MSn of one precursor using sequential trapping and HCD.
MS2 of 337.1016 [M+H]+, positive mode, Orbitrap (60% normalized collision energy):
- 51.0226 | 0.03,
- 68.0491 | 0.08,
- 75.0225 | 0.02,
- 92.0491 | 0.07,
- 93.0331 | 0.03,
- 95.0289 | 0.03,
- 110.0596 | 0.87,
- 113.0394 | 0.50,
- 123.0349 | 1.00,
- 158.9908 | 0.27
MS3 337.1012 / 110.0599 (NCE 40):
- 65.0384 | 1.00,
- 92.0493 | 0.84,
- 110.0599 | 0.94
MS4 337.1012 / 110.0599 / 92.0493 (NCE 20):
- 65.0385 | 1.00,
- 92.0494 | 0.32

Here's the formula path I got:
C16H18FN2O3S+, minus C10H10FNO2S gives C6H8NO+, minus H2O gives C6H6N+
Question: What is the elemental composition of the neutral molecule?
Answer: C16H17FN2O3S
Question: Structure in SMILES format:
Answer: c1(C)cccc(OC2CCN(S(=O)(=O)c3ccc(F)cc3)C2)n1
